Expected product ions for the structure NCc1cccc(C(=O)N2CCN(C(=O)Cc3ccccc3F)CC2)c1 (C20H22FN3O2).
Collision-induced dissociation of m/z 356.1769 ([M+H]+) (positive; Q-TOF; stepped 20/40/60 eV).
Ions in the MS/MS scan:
(77.0391, 162); (83.0609, 40); (84.0686, 106); (85.0764, 373); (91.0550, 466); (106.0660, 185); (109.0457, 152); (119.0502, 468); (134.0610, 999); (179.0866, 66); (183.0603, 38); (184.0688, 61); (196.0693, 35); (197.0764, 34); (199.0921, 54); (220.1450, 43); (227.0874, 124); (253.0654, 69); (339.1509, 718); (356.1775, 815)
